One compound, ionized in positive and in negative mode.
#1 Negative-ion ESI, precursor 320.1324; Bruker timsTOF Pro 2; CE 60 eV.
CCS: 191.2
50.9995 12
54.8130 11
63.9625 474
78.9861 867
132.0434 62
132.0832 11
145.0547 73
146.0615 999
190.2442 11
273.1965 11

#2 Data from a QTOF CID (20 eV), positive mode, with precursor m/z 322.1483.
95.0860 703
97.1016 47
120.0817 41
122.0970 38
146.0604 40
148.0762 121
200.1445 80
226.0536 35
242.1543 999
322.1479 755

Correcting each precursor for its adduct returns 321.1397 from 320.1324 as [M-H]-, 321.1410 from 322.1483 as [M+H]+.
FORMULA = C17H23NO3S
FRAGMENTS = from the [M-H]- precursor, 146.0615 C9H8NO-; 145.0547 C9H7NO-; 78.9861 CH3O2S-; 63.9625 O2S-
SMILES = Cc1c(CS(C)(=O)=O)cccc1NC(=O)CC1=CCCCC1
